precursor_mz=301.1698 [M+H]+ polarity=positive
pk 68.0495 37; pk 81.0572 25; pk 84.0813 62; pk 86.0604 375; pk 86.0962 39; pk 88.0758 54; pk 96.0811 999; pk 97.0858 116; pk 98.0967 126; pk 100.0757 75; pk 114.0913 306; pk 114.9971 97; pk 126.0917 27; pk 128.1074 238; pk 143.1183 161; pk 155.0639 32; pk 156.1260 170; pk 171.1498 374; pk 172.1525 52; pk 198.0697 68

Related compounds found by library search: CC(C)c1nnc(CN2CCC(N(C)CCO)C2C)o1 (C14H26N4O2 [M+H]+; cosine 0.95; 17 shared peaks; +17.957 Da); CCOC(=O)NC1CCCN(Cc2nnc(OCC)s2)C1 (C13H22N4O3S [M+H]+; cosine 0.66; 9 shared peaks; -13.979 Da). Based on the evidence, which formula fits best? C13H24N4O2S. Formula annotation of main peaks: 171.1498 C9H19N2O+; 156.1260 C8H16N2O+; 143.1183 C7H15N2O+; 128.1074 C7H14NO+; 114.0913 C6H12NO+; 98.0967 C6H12N+; 96.0811 C6H10N+; 86.0604 C4H8NO+. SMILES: C1(N(C)CCO)CCN(Cc2nnc(OCC)s2)C1C. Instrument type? Bruker timsTOF Pro 2. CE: 40 eV. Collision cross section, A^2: 166.6.
